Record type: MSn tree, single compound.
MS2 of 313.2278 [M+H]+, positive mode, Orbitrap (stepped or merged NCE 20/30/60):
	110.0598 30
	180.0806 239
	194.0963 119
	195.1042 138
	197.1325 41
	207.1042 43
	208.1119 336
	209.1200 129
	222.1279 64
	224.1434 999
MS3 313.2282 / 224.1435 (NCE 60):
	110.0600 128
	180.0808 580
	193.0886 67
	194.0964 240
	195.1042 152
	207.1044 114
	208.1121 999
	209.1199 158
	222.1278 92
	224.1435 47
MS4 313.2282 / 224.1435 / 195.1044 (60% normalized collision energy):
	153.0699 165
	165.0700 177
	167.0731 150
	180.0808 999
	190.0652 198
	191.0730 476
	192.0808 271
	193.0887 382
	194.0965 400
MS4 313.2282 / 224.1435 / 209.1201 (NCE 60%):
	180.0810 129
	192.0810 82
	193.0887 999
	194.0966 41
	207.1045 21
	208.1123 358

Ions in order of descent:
C20H29N2O+, minus C4H11NO gives C16H18N+, minus C2H5 gives C14H13N+
C20H29N2O+, minus C4H11NO gives C16H18N+, minus CH3 gives C15H15N+
1. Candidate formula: C20H28N2O
2. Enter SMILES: c1ccc(CC)c(C(OCCN(C)C)c2ccncc2)c1CC
